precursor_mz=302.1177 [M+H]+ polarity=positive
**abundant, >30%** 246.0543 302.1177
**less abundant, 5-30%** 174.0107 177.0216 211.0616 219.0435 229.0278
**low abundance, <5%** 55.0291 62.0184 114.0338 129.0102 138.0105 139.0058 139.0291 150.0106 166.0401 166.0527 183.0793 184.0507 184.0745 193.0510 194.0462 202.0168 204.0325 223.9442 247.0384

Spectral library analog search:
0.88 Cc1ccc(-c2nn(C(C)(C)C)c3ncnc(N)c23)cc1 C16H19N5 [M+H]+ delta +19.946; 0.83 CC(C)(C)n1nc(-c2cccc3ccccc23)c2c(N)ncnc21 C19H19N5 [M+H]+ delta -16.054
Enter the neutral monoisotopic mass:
301.1094
So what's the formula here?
C15H16ClN5
RDB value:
10
Which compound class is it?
Organoheterocyclic compounds > Azoles > Pyrazoles
SMILES:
n1cnc(N)c2c(-c3ccc(Cl)cc3)nn(C(C)(C)C)c12
What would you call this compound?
PP-2
Which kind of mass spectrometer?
Orbitrap ID-X, MSn scans merged into one pseudo-MS2
Energy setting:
merged NCE 20/30/40/60
